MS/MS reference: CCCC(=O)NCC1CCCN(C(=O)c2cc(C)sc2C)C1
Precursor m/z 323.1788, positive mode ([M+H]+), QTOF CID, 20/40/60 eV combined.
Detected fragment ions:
139.022[100] = C7H7OS+
323.180[16] = C17H27N2O2S+
111.026[12] = C6H7S+
167.155[9] = C10H19N2+
253.138[7] = C13H21N2OS+
236.111[3] = C13H18NOS+
77.039[3] = C6H5+
141.103[2] = C7H13N2O+
CCS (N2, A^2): 180.0
